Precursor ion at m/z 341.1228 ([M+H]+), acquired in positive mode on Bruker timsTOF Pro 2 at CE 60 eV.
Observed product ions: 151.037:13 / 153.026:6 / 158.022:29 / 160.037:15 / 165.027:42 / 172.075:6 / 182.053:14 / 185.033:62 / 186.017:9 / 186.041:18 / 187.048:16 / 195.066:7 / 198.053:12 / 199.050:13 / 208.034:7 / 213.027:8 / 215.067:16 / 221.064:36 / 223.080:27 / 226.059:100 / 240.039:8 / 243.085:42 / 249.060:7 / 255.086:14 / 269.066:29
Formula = C15H15F3N4O2
Groups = amide; benzene ring; trifluoromethyl
Smiles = Cc1nc(-c2cc(NC(=O)C3CCOC3)cc(C(F)(F)F)c2)n[nH]1
Name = N-[3-(5-methyl-1H-1,2,4-triazol-3-yl)-5-(trifluoromethyl)phenyl]oxolane-3-carboxamide
